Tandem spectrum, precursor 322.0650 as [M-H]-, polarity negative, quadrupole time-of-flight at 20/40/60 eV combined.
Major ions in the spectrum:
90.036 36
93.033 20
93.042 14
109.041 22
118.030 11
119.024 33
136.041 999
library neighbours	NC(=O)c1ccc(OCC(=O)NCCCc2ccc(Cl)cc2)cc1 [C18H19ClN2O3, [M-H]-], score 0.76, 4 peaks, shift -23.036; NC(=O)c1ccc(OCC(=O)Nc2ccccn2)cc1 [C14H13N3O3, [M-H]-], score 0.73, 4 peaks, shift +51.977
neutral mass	323.0718
formula	C14H11F2N3O4
fragments	136.041 C7H6NO2-; 119.024 C6H3N2O-
groups	amide, nitro, benzene ring, pyridine
smiles	O=C(Cc1ccccc1[N+](=O)[O-])Nc1ncccc1OC(F)F
